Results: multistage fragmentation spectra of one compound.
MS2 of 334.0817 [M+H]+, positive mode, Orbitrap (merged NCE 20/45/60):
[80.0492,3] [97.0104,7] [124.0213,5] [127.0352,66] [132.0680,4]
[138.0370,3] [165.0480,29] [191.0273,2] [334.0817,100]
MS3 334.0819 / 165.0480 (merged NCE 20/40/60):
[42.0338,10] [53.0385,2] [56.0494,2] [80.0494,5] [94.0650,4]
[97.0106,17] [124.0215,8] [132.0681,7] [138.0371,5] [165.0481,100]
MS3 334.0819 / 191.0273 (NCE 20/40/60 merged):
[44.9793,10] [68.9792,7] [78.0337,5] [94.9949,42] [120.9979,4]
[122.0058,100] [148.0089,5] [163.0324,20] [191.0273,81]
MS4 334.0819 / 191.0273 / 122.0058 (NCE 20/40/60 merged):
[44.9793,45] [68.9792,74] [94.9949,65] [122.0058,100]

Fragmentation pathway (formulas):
C16H14F2N3OS+, minus C8H5F2NO gives C8H9N2S+
C16H14F2N3OS+, minus C7H7F2N gives C9H7N2OS+
{"formula": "C16H13F2N3OS", "smiles": "Cn1nc(-c2cccs2)cc1C(=O)NCc1ccc(F)cc1F"}
